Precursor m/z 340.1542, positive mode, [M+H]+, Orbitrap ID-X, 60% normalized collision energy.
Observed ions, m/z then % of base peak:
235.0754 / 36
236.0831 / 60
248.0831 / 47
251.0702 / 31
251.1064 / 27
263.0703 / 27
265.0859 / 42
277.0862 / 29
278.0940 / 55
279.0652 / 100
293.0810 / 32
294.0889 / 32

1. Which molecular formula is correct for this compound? C20H21NO4
2. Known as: Crebanine
3. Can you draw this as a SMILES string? COc1ccc2c(c1OC)CC1c3c(cc4c(c3-2)OCO4)CCN1C
